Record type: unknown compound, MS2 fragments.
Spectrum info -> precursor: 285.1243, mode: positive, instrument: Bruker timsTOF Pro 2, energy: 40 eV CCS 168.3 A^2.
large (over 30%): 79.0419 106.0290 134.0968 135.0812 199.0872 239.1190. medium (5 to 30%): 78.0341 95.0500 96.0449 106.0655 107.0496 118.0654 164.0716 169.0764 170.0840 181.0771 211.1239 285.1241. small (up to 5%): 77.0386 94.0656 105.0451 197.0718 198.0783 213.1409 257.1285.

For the [M+H]+ case the neutral comes to 285.1243 - 1.0073 = 284.1170 Da.
Considering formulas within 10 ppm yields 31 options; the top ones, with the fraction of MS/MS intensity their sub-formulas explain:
C16H16N2O3 +3.3 ppm, 100%
C10H17N6O2P +6.9 ppm, 99%
C11H14F2N6O -9.5 ppm, 93%
Parsimony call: C16H16N2O3 (+3.3 ppm, RDBE 10) beats C10H17N6O2P, which covers the fragments equally but needs more heteroatom kinds.
Annotated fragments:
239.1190 C15H15N2O+, loss of formic acid (or H2O + CO) (CH2O2)
199.0872 C12H11N2O+, loss of C4H6O2
164.0716 C9H10NO2+, loss of C7H7NO
135.0812 C9H11O+, loss of C7H6N2O2
134.0968 C9H12N+, loss of C7H5NO3
106.0290 C6H4NO+, loss of C10H13NO2
79.0419 C5H5N+, loss of C11H12NO3
ID: CC(C)(C(=O)O)c1ccc(NC(=O)c2ccncc2)cc1  FORMULA: C16H16N2O3
